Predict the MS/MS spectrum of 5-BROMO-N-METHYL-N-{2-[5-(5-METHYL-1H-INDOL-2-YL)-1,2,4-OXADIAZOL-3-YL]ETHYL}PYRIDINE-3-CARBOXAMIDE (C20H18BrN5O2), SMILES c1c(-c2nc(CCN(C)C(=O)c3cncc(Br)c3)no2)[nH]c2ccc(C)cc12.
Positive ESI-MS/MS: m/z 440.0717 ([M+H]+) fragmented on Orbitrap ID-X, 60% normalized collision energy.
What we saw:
54.034 20 C3H4N+
56.049 25 C3H6N+
79.054 23
83.060 39
85.063 20
91.054 22
98.071 209 C4H8N3+
99.079 790 C4H9N3+
100.087 107 C4H10N3+
103.054 202
126.066 36 C5H8N3O+
130.065 187 C9H8N+
132.080 22 C9H10N+
145.052 38
145.076 53 C9H9N2+
148.075 50 C9H10NO+
155.944 429 C5H3BrN+
158.060 999
173.955 523
183.939 653 C6H3BrNO+
